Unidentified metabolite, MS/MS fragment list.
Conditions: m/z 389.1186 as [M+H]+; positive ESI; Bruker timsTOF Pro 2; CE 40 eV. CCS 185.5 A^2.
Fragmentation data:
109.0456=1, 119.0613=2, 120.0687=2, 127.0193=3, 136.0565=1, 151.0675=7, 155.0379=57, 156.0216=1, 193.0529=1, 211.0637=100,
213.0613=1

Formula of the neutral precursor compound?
C19H18ClFN4O2
Give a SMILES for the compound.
n1oc(CNc2cc(NC(=O)CC)ccc2Cl)nc1-c1ccc(C)c(F)c1
